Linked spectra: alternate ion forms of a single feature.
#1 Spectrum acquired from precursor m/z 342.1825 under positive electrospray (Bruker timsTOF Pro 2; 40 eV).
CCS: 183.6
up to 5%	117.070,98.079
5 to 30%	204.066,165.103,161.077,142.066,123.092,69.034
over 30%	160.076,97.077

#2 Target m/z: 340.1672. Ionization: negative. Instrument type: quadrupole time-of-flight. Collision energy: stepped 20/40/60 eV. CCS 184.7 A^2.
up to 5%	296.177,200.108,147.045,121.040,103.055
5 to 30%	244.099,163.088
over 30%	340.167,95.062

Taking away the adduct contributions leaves 341.1752 from 342.1825 as [M+H]+; 341.1745 from 340.1672 as [M-H]-.
Formula: C19H23N3O3
Fragments: from the [M-H]- precursor, 244.099 C14H14NO3-; 163.088 C9H11N2O-; 103.055 C8H7-; 95.062 C5H7N2-
Smiles: Cc1cc(C)n(C(C)CC(=O)N2CCc3cccc(C(=O)O)c3C2)n1
